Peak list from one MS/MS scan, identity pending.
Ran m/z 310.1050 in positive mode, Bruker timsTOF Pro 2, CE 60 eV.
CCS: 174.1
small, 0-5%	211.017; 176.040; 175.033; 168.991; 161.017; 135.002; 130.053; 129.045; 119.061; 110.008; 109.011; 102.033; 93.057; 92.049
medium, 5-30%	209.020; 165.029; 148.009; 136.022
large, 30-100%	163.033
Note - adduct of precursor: [M+H]+. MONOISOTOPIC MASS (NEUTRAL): 309.0970. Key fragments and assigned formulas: 209.020 C9H9N2S2+; 163.033 C8H7N2S+; 148.009 C7H4N2S+. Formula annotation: C14H19N3OS2. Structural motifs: amide; thioether; thiophene; pyrimidine. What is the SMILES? Cc1sc2ncnc(SCC(=O)NC(C)(C)C)c2c1C. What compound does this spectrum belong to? N-tert-butyl-2-({5,6-dimethylthieno[2,3-d]pyrimidin-4-yl}sulfanyl)acetamide.
